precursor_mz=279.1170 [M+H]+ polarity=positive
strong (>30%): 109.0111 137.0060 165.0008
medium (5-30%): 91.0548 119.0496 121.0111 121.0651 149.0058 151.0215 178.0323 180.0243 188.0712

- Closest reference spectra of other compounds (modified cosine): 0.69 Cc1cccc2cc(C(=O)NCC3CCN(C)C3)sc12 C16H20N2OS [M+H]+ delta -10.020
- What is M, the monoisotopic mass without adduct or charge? 278.1089
- Formulas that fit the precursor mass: C22H14 (+0.6 ppm), C14H15F5 (+1.2 ppm), C14H18N2O2S (+3.0 ppm), C11H22N2O2S2 (-9.2 ppm); 28 CHNOPSFCl formulas within 10 ppm
- Empirical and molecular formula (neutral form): C14H18N2O2S
- For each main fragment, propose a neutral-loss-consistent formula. 178.0323 C9H8NOS+, 121.0651 C8H9O+, 119.0496 C8H7O+
- Can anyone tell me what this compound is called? {2-[4-(2,4-dimethoxyphenyl)-1,3-thiazol-2-yl]ethyl}(methyl)amine
- Structure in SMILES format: CNCCc1nc(-c2ccc(OC)cc2OC)cs1
- MS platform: Bruker timsTOF Pro 2
- CE: 60 eV
